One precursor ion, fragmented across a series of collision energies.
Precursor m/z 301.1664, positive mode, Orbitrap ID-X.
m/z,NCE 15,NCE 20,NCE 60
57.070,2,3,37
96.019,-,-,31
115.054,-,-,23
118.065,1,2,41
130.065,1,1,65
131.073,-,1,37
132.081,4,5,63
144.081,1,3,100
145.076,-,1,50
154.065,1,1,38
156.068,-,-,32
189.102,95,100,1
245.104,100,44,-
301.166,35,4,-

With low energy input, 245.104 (C12H13N4O2+) is the prominent product ion; with high energy input, 144.081 (C10H10N+) is.
1. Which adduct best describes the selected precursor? [M+H]+
2. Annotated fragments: 245.104 C12H13N4O2+, 144.081 C10H10N+, 132.081 C9H10N+, 131.073 C9H9N+, 130.065 C9H8N+, 118.065 C8H8N+, 115.054 C9H7+, 96.019 C3H2N3O+
3. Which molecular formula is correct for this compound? C16H20N4O2
4. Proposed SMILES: CC(C)(C)n1cc(C(=O)N2CC(CO)c3ccccc32)nn1
